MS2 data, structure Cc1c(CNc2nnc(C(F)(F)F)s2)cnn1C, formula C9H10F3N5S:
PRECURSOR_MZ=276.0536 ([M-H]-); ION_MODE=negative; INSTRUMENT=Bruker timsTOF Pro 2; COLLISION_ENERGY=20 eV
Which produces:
- 5 to 30%: 138.9710 / 109.0024
- over 30%: 167.9847 [C3HF3N3S-] / 276.0542 [C9H9F3N5S-] / 166.9769
Collision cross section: 157.6
